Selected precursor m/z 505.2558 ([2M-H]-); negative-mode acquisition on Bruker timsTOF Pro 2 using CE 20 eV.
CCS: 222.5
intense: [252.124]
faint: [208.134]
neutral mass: 253.1314
formula: C13H19NO4
fragments: 252.124 C13H18NO4-
smiles: C1(C(=O)O)CCN(C(=O)C23CCCC2OCC3)C1
